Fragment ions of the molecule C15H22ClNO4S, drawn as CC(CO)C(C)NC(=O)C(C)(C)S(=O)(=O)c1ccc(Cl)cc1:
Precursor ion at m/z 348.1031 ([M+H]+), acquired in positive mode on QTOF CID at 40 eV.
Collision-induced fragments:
strong (>30%): 158.967 [C6H4ClOS+]
medium (5-30%): 130.972 [C5H4ClS+] 140.108 [C8H14NO+] 144.139 [C8H18NO+] 155.131 [C9H17NO+]
weak (<5%): 86.097 [C5H12N+] 153.047 154.123 [C9H16NO+]
CCS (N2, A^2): 175.9
